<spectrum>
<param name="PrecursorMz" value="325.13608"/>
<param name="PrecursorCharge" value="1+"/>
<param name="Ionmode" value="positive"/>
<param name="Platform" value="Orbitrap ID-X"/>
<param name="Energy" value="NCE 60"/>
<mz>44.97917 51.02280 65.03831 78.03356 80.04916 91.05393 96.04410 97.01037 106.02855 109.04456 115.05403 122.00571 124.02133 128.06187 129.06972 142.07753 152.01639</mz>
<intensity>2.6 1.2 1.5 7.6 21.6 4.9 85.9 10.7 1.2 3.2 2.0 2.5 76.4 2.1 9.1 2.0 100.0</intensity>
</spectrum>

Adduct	[M+H]+
Formula	C19H20N2OS
Smiles	CSc1ncccc1C(=O)N1CC2(CC(c3ccccc3)C2)C1
